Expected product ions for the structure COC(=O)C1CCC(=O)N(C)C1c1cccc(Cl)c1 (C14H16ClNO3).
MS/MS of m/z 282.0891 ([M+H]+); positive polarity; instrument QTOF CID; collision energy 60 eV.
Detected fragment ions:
M/Z	RA	ion
91.055	8.9	C7H7+
114.047	18.6	C9H6+
115.055	28.5	C9H7+
116.062	21.1	C9H8+
125.016	16.2	C7H6Cl+
127.055	47.4	C10H7+
128.062	100.0	C10H8+
130.078	12.7	C10H10+
149.016	95.2	C9H6Cl+
154.042	11.4	C8H9ClN+
177.011	18.7	C10H6ClO+
